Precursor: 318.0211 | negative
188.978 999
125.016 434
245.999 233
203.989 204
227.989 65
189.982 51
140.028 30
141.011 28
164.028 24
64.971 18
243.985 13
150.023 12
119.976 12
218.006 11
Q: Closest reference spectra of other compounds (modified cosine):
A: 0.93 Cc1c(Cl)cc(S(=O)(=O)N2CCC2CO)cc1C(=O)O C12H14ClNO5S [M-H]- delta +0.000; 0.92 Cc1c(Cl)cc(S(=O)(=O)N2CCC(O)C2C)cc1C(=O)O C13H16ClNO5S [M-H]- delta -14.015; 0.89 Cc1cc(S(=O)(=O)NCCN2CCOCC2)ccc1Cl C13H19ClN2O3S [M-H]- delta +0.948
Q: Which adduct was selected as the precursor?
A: [M-H]-
Q: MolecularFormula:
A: C12H14ClNO5S
Q: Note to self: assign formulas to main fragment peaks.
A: 245.999 C9H9ClNO3S-, 188.978 C7H6ClO2S-, 125.016 C7H6Cl-
Q: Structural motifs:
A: carboxylic acid; alcohol; sulfonamide; benzene ring; aryl chloride
Q: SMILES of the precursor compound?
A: S(=O)(=O)(c1cc(C(=O)O)cc(Cl)c1C)N1CCC1CO
Q: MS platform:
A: Bruker timsTOF Pro 2
Q: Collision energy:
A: 40 eV
Q: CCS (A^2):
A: 165.1
